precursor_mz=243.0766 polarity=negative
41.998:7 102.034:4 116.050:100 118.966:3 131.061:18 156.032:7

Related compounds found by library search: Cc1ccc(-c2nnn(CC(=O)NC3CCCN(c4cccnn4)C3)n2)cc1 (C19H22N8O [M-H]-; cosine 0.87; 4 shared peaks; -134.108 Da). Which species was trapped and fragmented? [M-H]-. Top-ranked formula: C13H12N2O3. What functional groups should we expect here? carboxylic acid, lactam, nitrile, benzene ring. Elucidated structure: N#Cc1cccc(CN2C(=O)CCC2C(=O)O)c1. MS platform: Orbitrap ID-X. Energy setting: NCE 60%.
